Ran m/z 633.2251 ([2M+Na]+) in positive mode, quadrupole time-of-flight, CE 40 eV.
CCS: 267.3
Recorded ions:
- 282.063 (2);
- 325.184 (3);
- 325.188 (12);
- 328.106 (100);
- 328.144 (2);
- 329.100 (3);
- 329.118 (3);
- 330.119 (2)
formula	C15H16FN3O3
